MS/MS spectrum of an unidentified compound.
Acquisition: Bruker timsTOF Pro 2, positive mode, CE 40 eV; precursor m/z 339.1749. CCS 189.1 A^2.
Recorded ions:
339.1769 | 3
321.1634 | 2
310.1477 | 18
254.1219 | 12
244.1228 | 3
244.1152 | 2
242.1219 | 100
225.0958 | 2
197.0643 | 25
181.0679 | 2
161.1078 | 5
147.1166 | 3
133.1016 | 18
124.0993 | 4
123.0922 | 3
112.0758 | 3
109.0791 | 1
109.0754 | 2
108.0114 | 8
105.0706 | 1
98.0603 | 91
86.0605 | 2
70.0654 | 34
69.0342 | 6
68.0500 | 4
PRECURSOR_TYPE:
[M+H]+
Monoisotopic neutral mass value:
338.1664
Precursor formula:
C17H27N2O3S+
Composition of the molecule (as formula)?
C17H26N2O3S
Putative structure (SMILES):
CC(C)(C)c1ccc(S(=O)(=O)CCNC(=O)C2CCNC2)cc1
